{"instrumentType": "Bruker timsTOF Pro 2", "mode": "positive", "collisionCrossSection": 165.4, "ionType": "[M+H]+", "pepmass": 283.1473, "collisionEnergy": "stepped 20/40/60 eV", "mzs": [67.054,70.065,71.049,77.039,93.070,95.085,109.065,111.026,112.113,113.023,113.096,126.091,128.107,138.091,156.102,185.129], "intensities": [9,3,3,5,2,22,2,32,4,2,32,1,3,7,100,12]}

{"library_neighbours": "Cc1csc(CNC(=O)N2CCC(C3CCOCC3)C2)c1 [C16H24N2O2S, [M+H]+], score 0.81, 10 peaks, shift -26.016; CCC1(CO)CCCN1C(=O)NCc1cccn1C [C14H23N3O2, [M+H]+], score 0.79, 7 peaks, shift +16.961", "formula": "C14H22N2O2S", "precursor_ion": "C14H23N2O2S+", "fragments": "185.129 C9H17N2O2+, 156.102 C8H14NO2+, 113.096 C7H13O+, 111.026 C6H7S+, 95.085 C7H11+", "diagnostic_ions": "70.065 = pyrrolinium (proline/pyrrolidine immonium)", "rdbe": "5", "smiles": "Cc1ccsc1CNC(=O)N1CCC(CCCO)C1"}
